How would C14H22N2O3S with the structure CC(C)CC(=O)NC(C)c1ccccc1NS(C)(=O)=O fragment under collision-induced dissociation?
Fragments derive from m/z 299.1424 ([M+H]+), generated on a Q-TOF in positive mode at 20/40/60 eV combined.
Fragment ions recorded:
|| ProductMz || Height || Ion ||
|| 91.055 || 9 || C7H7+ ||
|| 102.092 || 3 || C5H12NO+ ||
|| 104.050 || 3 ||  ||
|| 117.058 || 2 || C8H7N+ ||
|| 118.066 || 31 || C8H8N+ ||
|| 119.074 || 100 || C8H9N+ ||
|| 198.059 || 28 || C9H12NO2S+ ||
|| 215.085 || 3 || C9H15N2O2S+ ||
Ion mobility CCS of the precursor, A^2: 167.7
